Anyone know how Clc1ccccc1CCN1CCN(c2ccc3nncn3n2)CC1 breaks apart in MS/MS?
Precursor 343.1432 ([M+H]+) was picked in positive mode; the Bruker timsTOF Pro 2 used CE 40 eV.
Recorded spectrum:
mz <- c(139.031, 103.055, 121.051, 274.113, 162.079, 343.143, 97.076)
intensity <- c(999, 691, 367, 236, 191, 160, 151)
assignment <- c("C8H8Cl+", "C8H7+", "C5H5N4+", NA, NA, "C17H20ClN6+", "C5H9N2+")
